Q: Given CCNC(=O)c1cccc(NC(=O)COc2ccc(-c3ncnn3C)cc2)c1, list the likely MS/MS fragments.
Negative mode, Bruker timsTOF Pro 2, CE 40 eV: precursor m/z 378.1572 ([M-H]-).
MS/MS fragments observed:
131.0373/3
159.0438/29
164.0714/9 = C9H10NO2-
173.0844/2 = C9H9N4-
174.0674/100 = C9H8N3O-
249.1146/4 = C15H13N4-
305.1288/4
320.1532/23 = C18H18N5O-
